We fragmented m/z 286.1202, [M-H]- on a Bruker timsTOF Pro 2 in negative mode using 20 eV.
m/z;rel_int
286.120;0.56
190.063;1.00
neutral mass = 287.1270
candidate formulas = C15H17N3O3 (+1.7 ppm), C12H24ClF2NS (-3.9 ppm), C14H22ClNO3 (-4.7 ppm); 28 CHNOPSFCl formulas within 10 ppm
formula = C15H17N3O3
fragments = 190.063 C9H8N3O2-
groups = ester, amide, methoxy, benzene ring, imidazole
smiles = COC(=O)c1cccc2[nH]c(NC(=O)C3CC(C)C3)nc12
name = methyl 2-(3-methylcyclobutaneamido)-1H-1,3-benzodiazole-4-carboxylate
